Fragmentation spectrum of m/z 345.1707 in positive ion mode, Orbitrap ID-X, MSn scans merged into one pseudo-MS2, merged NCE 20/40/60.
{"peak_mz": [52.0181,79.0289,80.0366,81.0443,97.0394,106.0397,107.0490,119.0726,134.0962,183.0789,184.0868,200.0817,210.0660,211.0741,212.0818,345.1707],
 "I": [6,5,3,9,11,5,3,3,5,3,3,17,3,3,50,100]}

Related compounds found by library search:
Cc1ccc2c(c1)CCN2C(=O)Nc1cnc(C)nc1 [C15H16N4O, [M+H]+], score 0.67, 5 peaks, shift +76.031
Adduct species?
[M+H]+
Which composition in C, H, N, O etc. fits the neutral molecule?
C21H20N4O
Annotated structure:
CCc1cccc(C)c1Nc1c(-c2ccccc2O)nc2cnccn12
